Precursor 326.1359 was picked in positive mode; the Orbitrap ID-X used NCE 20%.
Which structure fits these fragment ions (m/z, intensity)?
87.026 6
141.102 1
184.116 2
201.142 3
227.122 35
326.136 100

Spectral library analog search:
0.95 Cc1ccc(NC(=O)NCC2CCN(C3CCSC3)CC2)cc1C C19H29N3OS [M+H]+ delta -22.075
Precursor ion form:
[M+H]+
What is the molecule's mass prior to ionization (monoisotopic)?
325.1283
Formula:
C15H23N3OS2
Determine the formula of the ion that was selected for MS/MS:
C15H24N3OS2+
What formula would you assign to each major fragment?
227.122 C11H19N2OS+, 87.026 C4H7S+
What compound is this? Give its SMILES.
O=C(NCC1CCN(C2CCSC2)CC1)Nc1cccs1
